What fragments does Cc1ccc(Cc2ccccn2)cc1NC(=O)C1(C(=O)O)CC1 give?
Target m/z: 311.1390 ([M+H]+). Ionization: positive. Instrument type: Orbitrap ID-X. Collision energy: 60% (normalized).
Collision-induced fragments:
++ (5-30%): 92.0492. +++ (>30%): 69.0332 95.0125 107.0727 110.0598 167.0729 182.0965 199.1229.
